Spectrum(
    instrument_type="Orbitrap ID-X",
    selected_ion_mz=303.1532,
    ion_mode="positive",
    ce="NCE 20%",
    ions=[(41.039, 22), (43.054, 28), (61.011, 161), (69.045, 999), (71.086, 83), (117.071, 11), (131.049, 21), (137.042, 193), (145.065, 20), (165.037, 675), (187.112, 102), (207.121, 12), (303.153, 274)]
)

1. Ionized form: [M+H]+
2. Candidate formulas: C17H22N2OS (+2.1 ppm), C9H18N8O4 (+2.7 ppm), C8H23ClN6O4 (-3.3 ppm); 17 CHNOPSFCl formulas within 5 ppm
3. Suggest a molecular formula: C17H22N2OS
4. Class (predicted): Benzenoids / Phenol ethers
5. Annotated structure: CCCCCOc1ccccc1C(=CSC)n1ccnc1
6. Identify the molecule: Neticonazole
